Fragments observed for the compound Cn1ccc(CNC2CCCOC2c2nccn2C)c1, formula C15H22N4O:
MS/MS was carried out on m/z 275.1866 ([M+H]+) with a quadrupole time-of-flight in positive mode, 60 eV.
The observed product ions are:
94.0660(100.0), 93.0573(19.2), 67.0541(11.9), 78.0332(4.6), 79.0420(3.4), 77.0465(2.4)
Ion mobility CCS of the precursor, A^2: 162.3
